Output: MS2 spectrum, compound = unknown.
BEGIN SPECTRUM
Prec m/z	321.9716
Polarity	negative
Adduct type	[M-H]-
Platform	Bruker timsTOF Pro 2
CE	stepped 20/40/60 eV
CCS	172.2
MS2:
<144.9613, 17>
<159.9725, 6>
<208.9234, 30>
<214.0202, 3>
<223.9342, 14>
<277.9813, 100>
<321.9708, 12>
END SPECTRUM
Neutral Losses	CO2 (carbon dioxide) to 277.9813
Formula	C11H11Cl2NO4S
Smiles	O=C(O)C1CCN(S(=O)(=O)c2cc(Cl)cc(Cl)c2)C1
